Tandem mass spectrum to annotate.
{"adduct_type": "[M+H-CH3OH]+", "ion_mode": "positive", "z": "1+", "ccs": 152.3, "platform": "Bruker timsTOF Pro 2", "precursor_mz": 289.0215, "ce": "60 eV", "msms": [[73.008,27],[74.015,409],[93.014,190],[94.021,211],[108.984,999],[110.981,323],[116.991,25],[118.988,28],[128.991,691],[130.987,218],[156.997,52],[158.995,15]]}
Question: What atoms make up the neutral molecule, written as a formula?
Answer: C12H14ClFN2O3S
Question: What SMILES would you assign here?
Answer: O=S(=O)(c1cccc(Cl)c1F)N(CCC#N)CCOC
